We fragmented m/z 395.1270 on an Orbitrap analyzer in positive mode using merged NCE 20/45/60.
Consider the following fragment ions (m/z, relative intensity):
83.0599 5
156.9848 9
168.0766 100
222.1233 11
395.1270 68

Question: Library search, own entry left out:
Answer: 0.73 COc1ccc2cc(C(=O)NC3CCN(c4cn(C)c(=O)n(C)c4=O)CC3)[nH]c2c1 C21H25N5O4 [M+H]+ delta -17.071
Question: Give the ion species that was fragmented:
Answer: [M+H]+
Question: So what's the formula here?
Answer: C18H20ClFN4O3
Question: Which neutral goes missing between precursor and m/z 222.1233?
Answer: C7H5ClFNO
Question: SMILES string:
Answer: Cn1cc(N2CCC(NC(=O)c3cc(F)cc(Cl)c3)CC2)c(=O)n(C)c1=O
